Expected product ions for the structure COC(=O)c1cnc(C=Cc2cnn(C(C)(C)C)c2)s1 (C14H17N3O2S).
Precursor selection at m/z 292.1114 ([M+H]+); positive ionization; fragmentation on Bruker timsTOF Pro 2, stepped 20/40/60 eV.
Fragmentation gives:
{"mz": 236.050, "i": 100}(C10H10N3O2S+) {"mz": 292.112, "i": 38}(C14H18N3O2S+) {"mz": 176.028, "i": 14}(C8H6N3S+) {"mz": 204.024, "i": 9}(C9H6N3OS+) {"mz": 149.022, "i": 6} {"mz": 209.039, "i": 5} {"mz": 177.018, "i": 5} {"mz": 132.057, "i": 4} {"mz": 122.007, "i": 4}(C6H4NS+) {"mz": 144.012, "i": 4}(C5H6NO2S+) {"mz": 93.046, "i": 3}(C5H5N2+) {"mz": 182.028, "i": 3}
